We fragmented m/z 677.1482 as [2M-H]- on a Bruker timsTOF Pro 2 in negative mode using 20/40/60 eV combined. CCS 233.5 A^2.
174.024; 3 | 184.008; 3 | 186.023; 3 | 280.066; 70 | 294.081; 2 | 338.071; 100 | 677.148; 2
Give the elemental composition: C15H17NO6S
Connectivity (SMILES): Cc1cc(S(=O)(=O)NCc2cccc(OCC(=O)O)c2)c(C)o1
